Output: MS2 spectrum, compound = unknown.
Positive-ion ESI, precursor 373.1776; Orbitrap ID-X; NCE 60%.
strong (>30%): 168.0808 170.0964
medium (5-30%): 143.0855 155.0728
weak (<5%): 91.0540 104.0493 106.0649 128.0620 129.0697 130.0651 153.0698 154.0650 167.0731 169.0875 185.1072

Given [M+H]+, one obtains M = 373.1776 - 1.0073 = 372.1703 Da.
Candidates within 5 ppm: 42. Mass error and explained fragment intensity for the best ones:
C21H20N6O +1.2 ppm, 99%
C18H21FN6O2 -1.8 ppm, 99%
C21H28N2S2 +2.5 ppm, 99%
C16H20F4N6 +4.7 ppm, 99%
In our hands C21H20N6O and C21H28N2S2 covered the product ions equally; we went with C21H20N6O (+1.2 ppm, RDBE 15).
Fragments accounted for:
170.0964 C12H12N+, loss of C9H9N5O
168.0808 C12H10N+, loss of C9H11N5O
155.0728 C11H9N+, loss of C10H12N5O
143.0855 C11H11+, loss of C10H10N6O
91.0540 C7H7+, loss of C14H14N6O; benzyl/tropylium
Answer: C21H20N6O, O=C(NC1CCCc2c1[nH]c1ccccc21)C(c1ccccc1)n1cnnn1
